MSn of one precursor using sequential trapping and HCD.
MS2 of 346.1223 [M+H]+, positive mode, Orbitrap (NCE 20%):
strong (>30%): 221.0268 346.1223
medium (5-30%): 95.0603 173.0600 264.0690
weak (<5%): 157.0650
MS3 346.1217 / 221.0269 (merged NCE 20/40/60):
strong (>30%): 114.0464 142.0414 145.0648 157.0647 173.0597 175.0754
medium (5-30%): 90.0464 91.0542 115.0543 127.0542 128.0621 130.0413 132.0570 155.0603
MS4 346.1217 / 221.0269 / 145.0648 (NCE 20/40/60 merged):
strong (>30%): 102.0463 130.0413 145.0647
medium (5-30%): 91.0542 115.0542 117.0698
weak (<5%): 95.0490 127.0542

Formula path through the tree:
C17H20N3O3S+, minus C6H11N3 gives C11H9O3S+, minus CO2S gives C10H9O+
1. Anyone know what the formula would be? C17H19N3O3S
2. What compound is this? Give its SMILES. O(C)c1ccc(S(=O)(=O)N(C)Cc2cnn(C)c2)c2ccccc12
